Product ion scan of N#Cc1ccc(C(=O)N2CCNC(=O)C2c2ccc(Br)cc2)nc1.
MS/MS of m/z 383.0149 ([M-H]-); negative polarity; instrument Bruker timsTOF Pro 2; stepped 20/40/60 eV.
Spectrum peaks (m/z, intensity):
| m/z | rel. int. | ion |
|---|---|---|
| 78.9188 | 9 | Br- |
| 103.0304 | 44 | C6H3N2- |
| 224.9669 | 2 | C8H6BrN2O- |
| 250.9825 | 31 | C10H8BrN2O- |
| 285.9982 | 2 | C13H9BrN3- |
| 312.0132 | 3 | C15H11BrN3- |
| 340.0091 | 5 | C16H11BrN3O- |
| 355.0199 | 59 | C16H12BrN4O- |
| 356.0044 | 3 | C16H11BrN3O2- |
| 383.0152 | 100 | C17H12BrN4O2- |
Ion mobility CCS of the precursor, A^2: 175.8
